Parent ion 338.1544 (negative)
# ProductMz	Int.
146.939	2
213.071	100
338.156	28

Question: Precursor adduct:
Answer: [M-H]-
Question: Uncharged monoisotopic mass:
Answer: 339.1617
Question: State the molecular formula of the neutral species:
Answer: C16H25N3O3S
Question: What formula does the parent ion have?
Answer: C16H24N3O3S-
Question: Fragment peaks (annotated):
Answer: 213.071 C9H13N2O2S-
Question: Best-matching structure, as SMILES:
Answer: CC(C)NS(=O)(=O)c1ccc(NC(=O)NC2CCCCC2)cc1
Question: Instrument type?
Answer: Orbitrap ID-X
Question: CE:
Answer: NCE 20%
